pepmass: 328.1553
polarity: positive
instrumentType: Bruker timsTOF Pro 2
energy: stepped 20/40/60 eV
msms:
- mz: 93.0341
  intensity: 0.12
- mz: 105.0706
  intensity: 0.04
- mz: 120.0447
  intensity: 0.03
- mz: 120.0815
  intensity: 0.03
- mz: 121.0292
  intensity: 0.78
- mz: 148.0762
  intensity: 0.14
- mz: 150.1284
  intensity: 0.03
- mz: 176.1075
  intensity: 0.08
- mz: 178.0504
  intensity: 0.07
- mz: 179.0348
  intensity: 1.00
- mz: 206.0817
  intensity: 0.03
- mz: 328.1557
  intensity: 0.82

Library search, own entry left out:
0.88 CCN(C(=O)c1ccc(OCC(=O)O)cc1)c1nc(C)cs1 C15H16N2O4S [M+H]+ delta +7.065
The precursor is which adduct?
[M+H]+
Mass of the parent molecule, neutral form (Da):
327.1471
Candidate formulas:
C19H21NO4 (+3.0 ppm), C17H18FN5O (-4.6 ppm), C20H22FNS (+7.1 ppm); 38 CHNOPSFCl formulas within 10 ppm
Best-fit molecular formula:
C19H21NO4
Which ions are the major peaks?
206.0817 C11H12NO3+; 179.0348 C9H7O4+; 178.0504 C9H8NO3+; 176.1075 C11H14NO+; 148.0762 C9H10NO+; 121.0292 C7H5O2+; 105.0706 C8H9+; 93.0341 C6H5O+
Q: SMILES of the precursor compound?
CCN(C(=O)c1ccc(OCC(=O)O)cc1)c1cc(C)cc(C)c1
